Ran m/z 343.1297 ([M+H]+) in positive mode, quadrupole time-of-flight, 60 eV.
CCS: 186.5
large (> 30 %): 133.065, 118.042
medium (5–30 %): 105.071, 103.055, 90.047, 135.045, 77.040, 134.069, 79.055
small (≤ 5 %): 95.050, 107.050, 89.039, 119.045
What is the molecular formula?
C18H18N2O5
Annotation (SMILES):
c1(-c2cnc(CN3C(=O)OC4(CCCC4)C3=O)o2)cccc(OC)c1
